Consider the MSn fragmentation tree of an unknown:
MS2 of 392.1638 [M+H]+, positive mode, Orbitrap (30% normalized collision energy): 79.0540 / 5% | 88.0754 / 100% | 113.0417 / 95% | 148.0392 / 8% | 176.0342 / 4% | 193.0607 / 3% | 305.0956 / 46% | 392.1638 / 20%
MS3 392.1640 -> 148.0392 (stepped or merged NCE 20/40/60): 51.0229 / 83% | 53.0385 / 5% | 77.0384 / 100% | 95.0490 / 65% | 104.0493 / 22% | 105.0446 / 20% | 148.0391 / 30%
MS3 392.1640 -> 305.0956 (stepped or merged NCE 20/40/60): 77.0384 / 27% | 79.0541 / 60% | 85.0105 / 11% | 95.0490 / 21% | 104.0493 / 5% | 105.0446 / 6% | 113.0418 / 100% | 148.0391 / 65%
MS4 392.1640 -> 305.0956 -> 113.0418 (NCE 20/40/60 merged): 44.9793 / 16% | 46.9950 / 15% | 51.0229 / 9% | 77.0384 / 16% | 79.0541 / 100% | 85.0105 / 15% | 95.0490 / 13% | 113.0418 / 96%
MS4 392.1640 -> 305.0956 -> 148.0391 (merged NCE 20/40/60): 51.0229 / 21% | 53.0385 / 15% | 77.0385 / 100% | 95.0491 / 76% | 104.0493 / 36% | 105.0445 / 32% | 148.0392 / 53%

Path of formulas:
C19H26N3O4S+ -(C11H20N2O2S)-> C8H6NO2+
C19H26N3O4S+ -(C4H9NO)-> C15H17N2O3S+ -(C9H8N2O3)-> C6H9S+
C19H26N3O4S+ -(C4H9NO)-> C15H17N2O3S+ -(C7H11NOS)-> C8H6NO2+
FORMULA: C19H25N3O4S
SMILES: O=C(Cn1c(=O)oc2ccccc21)NCC1(N2CCOCC2)CCSCC1
